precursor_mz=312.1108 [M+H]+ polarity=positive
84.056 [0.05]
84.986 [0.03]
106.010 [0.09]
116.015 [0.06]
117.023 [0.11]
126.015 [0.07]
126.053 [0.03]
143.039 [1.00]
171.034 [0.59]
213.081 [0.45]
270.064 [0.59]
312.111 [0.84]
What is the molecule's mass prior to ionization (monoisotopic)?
311.1028
Suggest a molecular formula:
C10H16F3N5OS
Assigned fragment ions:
270.064 C7H11F3N5OS+; 213.081 C8H13N4OS+; 171.034 C5H7N4OS+; 126.053 C4H7F3N+; 117.023 C2H5N4S+; 116.015 C4H6NOS+; 106.010 C3H2F2NO+
NEUTRAL_LOSSES:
C3H6 (propene) to 270.064
Top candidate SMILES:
CC(Sc1nnc(N)n1C(C)C)C(=O)NCC(F)(F)F
Which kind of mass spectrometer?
Bruker timsTOF Pro 2
CE:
stepped 20/40/60 eV
CCS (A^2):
166.1
